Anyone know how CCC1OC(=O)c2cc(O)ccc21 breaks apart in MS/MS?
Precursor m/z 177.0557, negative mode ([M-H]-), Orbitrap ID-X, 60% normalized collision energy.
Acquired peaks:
91.0549/9 C7H7-; 93.0343/9 C6H5O-; 95.0500/12 C6H7O-; 117.0343/14 C8H5O-; 130.0421/12 C9H6O-; 131.0499/57 C9H7O-; 132.0578/100 C9H8O-; 133.0656/59 C9H9O-
